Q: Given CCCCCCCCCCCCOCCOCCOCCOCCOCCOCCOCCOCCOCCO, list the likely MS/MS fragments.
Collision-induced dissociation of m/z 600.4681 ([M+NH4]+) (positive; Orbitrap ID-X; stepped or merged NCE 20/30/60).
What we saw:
abundant [> 30 %]: 89.059 [C4H9O2+] / 133.086 [C6H13O3+]
less abundant [5–30 %]: 45.033 [C2H5O+] / 57.070 [C4H9+] / 71.085 [C5H11+] / 73.065 [C4H9O+] / 85.101 [C6H13+] / 117.091 [C6H13O2+] / 177.112 [C8H17O4+] / 221.139 [C10H21O5+] / 257.248 [C16H33O2+] / 301.274 [C18H37O3+]
